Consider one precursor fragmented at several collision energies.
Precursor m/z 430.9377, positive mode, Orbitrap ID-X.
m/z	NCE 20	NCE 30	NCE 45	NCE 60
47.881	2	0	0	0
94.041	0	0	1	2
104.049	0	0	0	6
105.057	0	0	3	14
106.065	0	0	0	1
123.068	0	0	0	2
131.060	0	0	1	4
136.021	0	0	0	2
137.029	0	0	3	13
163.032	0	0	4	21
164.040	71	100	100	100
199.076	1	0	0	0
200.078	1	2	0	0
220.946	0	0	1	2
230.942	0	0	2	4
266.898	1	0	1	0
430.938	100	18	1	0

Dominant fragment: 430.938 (C14H12IN2O2S2+) at low energy, 164.040 (C8H8N2S+) at high energy.
Precursor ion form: [M+H]+
Q: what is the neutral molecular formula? C14H11IN2O2S2
Best-matching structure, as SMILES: Cc1cccc2sc(NS(=O)(=O)c3ccc(I)cc3)nc12
